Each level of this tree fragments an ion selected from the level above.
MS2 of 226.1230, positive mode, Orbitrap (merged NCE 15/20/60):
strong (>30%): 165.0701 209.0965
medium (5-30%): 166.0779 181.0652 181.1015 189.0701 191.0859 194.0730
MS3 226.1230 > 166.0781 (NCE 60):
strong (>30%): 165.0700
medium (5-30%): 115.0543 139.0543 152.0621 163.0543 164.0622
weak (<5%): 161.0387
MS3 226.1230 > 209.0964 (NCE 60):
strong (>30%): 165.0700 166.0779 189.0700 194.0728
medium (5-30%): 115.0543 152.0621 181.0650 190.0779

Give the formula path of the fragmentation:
C15H16NO+ -(C2H6NO)-> C13H10+
C15H16NO+ -(H3N)-> C15H13O+
Question: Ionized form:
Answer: [M+H]+
Question: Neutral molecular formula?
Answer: C15H15NO
Question: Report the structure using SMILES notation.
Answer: NC1CC1c1ccc(-c2cccc(O)c2)cc1
Question: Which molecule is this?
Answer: OG-L002
